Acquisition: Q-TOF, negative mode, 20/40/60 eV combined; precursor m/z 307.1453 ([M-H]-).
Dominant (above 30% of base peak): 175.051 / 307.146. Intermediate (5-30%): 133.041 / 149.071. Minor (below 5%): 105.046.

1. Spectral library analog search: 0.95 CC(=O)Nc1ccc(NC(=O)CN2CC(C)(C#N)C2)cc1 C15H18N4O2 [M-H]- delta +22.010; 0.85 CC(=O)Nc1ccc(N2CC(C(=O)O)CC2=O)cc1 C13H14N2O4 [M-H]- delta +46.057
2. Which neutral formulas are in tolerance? C19H20N2O2 (+0.3 ppm), C11H21F5N2O2 (+0.8 ppm), C16H24ClF3 (+2.3 ppm), C11H24N4O4S (+2.4 ppm), C12H17FN8O (+5.3 ppm); 28 CHNOPSFCl formulas within 10 ppm
3. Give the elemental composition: C19H20N2O2
4. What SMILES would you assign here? CC(=O)Nc1ccc(NC(=O)C2CCCc3ccccc32)cc1
